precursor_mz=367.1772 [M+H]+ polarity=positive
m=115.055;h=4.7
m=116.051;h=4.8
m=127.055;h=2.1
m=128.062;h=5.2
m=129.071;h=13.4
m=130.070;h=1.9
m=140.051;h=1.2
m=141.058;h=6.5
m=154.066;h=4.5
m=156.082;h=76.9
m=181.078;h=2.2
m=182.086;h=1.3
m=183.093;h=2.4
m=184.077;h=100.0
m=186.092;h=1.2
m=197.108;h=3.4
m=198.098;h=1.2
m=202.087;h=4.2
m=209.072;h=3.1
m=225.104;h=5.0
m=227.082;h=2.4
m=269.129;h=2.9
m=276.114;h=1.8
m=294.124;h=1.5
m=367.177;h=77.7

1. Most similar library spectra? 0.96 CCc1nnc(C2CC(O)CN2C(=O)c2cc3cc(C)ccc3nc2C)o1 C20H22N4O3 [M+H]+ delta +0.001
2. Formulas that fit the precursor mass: C20H22N4O3 (+2.0 ppm), C10H20F6N8 (-4.3 ppm), C20H25ClF2N2 (+6.8 ppm); 66 CHNOPSFCl formulas within 10 ppm
3. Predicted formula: C20H22N4O3
4. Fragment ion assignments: 225.104 C14H13N2O+, 209.072 C13H9N2O+, 197.108 C13H13N2+, 184.077 C12H10NO+, 156.082 C11H10N+, 154.066 C11H8N+, 141.058 C10H7N+
5. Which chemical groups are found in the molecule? amide; alcohol; benzene ring; pyridine; pyrrolidine
6. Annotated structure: C1(O)CC(c2nnc(CC)o2)N(C(=O)c2cc3ccc(C)cc3nc2C)C1
7. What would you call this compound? (3R,5R)-1-(2,7-dimethylquinoline-3-carbonyl)-5-(5-ethyl-1,3,4-oxadiazol-2-yl)pyrrolidin-3-ol
8. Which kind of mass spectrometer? Bruker timsTOF Pro 2
9. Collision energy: 20/40/60 eV combined
10. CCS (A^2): 188.9
